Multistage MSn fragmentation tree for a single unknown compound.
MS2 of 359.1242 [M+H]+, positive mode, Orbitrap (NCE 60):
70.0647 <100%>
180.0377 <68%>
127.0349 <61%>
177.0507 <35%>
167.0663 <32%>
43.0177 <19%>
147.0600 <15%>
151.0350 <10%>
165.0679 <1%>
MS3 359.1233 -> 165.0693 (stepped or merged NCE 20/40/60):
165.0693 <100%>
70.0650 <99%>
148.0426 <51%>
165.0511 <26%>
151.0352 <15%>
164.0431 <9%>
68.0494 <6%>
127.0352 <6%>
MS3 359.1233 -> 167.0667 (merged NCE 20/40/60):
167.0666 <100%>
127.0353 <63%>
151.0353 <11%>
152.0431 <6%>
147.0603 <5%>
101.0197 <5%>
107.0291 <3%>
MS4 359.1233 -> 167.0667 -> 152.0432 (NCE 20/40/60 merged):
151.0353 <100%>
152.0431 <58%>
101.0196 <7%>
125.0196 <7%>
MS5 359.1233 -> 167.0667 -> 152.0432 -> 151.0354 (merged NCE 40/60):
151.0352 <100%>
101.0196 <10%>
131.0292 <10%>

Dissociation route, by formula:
C16H21F2N2O3S+ -(C11H8F2O)-> C5H13N2O2S+
C16H21F2N2O3S+ -(C6H12N2O3S)-> C10H9F2+ -(CH3)-> C9H6F2+ -(H)-> C9H5F2+
1. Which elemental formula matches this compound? C16H20F2N2O3S
2. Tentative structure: CC1(c2ccc(F)c(F)c2)CC1C(=O)NC1CC(NS(C)(=O)=O)C1
